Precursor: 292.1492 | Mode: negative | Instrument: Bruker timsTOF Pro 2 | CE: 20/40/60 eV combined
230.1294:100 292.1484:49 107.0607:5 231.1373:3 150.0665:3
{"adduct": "[M-H]-", "formula": "C15H23N3OS", "precursor_ion": "C15H22N3OS-", "rdbe": "6", "smiles": "C1Cc2[nH]nc(C(=O)N3CCCCC(SCC)C3)c2C1"}
